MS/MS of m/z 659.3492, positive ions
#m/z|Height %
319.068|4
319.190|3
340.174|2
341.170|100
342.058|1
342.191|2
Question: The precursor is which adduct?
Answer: [2M+Na]+
Question: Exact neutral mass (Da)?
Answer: 318.1804
Question: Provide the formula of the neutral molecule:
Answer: C15H22N6O2
Question: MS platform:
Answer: Bruker timsTOF Pro 2
Question: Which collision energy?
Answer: 20/40/60 eV combined
Question: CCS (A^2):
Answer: 240.7
